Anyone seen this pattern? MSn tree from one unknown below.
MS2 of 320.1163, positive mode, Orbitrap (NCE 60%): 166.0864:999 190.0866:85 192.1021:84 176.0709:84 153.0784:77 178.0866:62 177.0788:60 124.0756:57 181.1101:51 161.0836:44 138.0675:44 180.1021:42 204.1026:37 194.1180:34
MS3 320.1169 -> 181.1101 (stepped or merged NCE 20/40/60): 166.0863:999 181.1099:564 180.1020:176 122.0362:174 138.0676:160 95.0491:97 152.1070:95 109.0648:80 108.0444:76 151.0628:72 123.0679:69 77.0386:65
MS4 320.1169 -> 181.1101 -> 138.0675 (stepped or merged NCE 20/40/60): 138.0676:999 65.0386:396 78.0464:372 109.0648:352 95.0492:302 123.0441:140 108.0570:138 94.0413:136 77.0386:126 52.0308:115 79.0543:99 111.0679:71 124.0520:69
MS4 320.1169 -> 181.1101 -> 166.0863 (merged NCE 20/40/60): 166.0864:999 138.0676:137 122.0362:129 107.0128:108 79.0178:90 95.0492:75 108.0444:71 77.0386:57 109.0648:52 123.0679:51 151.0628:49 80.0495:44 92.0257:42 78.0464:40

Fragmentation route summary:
C13H22NO6S+ -(C3H7O4S)-> C10H15NO2+ -(C2H5N)-> C8H10O2+
C13H22NO6S+ -(C3H7O4S)-> C10H15NO2+ -(CH3)-> C9H12NO2+
1. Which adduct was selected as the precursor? [M+H]+
2. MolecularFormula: C13H21NO6S
3. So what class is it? Benzenoids > Benzene and substituted derivatives > Methoxybenzenes
4. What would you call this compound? DAOS
5. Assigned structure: CCN(CC(O)CS(=O)(=O)O)c1cc(OC)cc(OC)c1
